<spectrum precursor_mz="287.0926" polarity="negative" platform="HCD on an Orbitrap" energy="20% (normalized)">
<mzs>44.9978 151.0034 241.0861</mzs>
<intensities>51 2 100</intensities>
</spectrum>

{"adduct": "[M+HCOO]-", "neutral_mass": "242.0943", "formula": "C15H14O3", "fragments": "241.0861 C15H13O3-", "class": "Phenylpropanoids and polyketides > Stilbenes", "np_class": "Shikimates and Phenylpropanoids > Stilbenoids > Monomeric stilbenes", "name": "Thunalbene", "smiles": "COc1cc(O)cc(C=Cc2cccc(O)c2)c1", "main_family": "Orchidaceae"}
